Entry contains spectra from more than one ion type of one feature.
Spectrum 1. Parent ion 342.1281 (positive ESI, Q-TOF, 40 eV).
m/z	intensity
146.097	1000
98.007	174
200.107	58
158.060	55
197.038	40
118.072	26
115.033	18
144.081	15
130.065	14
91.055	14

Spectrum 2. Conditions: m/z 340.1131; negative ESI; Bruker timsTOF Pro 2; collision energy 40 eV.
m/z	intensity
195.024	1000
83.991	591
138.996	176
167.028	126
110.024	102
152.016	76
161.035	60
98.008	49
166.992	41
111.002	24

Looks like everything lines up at 341.1208 from 342.1281 as [M+H]+; 341.1204 from 340.1131 as [M-H]- neutral.
Q: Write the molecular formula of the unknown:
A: C18H19N3O2S
Q: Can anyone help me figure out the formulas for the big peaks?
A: from the [M-H]- precursor, 167.028 C7H7N2OS-; 152.016 C7H6NOS-; 138.996 C5H3N2OS-; 110.024 C5H4NO2-; 83.991 C3H2NS-
Q: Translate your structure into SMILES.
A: O=C(NCc1nccs1)C1CC(=O)N(c2ccc3c(c2)CCC3)C1
